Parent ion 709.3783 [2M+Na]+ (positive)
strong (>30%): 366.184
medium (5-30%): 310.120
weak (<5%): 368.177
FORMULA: C16H29N3O3S
PRECURSOR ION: C32H58N6NaO6S2+
INSTRUMENT: Bruker timsTOF Pro 2
COLLISION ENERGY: 60 eV
CCS: 264.2
